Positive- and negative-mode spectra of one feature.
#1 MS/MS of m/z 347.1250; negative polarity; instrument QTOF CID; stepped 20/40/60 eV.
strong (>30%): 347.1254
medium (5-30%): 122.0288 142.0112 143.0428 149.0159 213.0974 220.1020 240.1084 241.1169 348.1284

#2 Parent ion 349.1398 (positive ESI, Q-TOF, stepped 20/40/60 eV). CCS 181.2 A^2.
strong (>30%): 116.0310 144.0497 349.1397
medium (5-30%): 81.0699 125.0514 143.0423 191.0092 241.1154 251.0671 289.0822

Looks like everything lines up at 348.1323 from 347.1250 as [M-H]-; 348.1325 from 349.1398 as [M+H]+ neutral.
Top-ranked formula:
C15H22F2N2O3S
Assigned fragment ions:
from the [M+H]+ precursor, 251.0671 C9H13F2N2O2S+; 241.1154 C12H15F2N2O+; 143.0423 C6H5F2N2+; 125.0514 C6H6FN2+; 81.0699 C6H9+
Please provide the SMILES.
CCCS(=O)(=O)Nc1cc(NC(=O)CCC(C)C)c(F)cc1F
